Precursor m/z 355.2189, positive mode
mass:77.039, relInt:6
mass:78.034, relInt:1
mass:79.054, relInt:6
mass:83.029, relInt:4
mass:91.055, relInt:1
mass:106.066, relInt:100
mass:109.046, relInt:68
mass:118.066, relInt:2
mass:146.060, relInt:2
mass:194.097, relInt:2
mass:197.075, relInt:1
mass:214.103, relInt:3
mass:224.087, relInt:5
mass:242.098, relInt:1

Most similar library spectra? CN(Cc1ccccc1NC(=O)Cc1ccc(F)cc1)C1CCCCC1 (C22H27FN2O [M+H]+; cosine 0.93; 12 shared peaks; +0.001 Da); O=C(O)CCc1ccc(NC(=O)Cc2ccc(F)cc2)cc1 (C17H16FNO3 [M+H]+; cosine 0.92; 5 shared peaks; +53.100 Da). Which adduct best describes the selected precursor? [M+H]+. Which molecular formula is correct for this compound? C22H27FN2O. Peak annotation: 224.087 C15H11FN+; 109.046 C7H6F+; 79.054 C6H7+; 77.039 C6H5+. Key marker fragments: 109.046 = fluorobenzyl; 77.039 = phenyl. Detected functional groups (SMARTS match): amide, tertiary amine, benzene ring, aryl fluoride. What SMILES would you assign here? CN(Cc1ccccc1NC(=O)Cc1ccccc1F)C1CCCCC1. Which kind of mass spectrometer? Bruker timsTOF Pro 2. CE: 60 eV. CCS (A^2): 182.8.
